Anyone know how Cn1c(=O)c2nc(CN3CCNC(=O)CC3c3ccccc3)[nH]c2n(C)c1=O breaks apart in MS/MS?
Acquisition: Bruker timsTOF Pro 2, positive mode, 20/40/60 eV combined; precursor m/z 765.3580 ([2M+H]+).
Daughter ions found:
86.0614	4	C4H8NO+
131.0498	3	C9H7O+
174.0925	21	C11H12NO+
191.1185	74	C11H15N2O+
193.0728	14	C8H9N4O2+
383.1831	100	C19H23N6O3+
Ion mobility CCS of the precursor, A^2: 260.8
